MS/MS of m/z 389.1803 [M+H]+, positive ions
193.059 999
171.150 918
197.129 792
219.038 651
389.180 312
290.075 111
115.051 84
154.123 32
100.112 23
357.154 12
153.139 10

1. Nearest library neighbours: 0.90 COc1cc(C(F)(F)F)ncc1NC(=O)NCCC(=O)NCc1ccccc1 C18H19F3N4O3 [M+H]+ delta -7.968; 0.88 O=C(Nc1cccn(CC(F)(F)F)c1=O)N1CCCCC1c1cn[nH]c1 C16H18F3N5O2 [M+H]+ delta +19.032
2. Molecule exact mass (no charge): 388.1722
3. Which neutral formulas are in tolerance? C17H23F3N4O3 (+2.1 ppm), C22H29ClN2S (-2.5 ppm), C15H20N10O3 (+2.7 ppm), C21H34Cl2S (-7.2 ppm); 98 CHNOPSFCl formulas within 10 ppm
4. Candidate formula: C17H23F3N4O3
5. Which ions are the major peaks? 197.129 C10H17N2O2+; 193.059 C7H8F3N2O+; 171.150 C9H19N2O+
6. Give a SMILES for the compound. COc1cc(C(F)(F)F)ncc1NC(=O)NCCC(=O)NC1CCCCC1
7. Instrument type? Bruker timsTOF Pro 2
8. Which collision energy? 20 eV
9. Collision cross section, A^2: 193.6
